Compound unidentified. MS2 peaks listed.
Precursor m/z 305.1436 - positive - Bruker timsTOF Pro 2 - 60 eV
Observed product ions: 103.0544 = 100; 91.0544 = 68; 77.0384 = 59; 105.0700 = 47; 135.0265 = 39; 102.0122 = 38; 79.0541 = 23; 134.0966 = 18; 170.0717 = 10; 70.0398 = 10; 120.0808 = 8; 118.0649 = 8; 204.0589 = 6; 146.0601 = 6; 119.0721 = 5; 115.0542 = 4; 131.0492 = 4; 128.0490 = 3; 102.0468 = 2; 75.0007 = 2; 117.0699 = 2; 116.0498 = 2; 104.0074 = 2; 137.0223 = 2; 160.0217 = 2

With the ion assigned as [M+H]+, the free molecule has mass 305.1436 - 1.0073 = 304.1363.
Mass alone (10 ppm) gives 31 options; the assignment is C15H20N4OS, error +1.8 ppm, RDBE 8.
Here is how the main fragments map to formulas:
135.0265 C8H7S+, loss of C7H14N4O
105.0700 C8H9+, loss of C7H12N4OS
103.0544 C8H7+, loss of C7H14N4OS
102.0122 C2H4N3S+, loss of C13H17NO
91.0544 C7H7+, loss of C8H14N4OS; benzyl/tropylium
79.0541 C6H7+, loss of C9H14N4OS
77.0384 C6H5+, loss of C9H16N4OS; phenyl
Q: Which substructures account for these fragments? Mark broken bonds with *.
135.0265 *SC(*)Cc1ccccc1
105.0700 *C(*)Cc1ccccc1
103.0544 *C(*)Cc1ccccc1
102.0122 *Sc1nncn1*
Here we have N-methyl-3-phenyl-2-{[4-(propan-2-yl)-4H-1,2,4-triazol-3-yl]sulfanyl}propanamide, C15H20N4OS, whose SMILES is CNC(=O)C(Cc1ccccc1)Sc1nncn1C(C)C.
